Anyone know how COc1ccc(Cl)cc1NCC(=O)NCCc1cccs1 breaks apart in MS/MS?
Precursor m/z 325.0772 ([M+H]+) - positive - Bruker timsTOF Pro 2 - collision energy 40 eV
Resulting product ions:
107.073 6
111.027 24
117.058 6
127.019 3
154.006 40
155.014 100
170.037 87
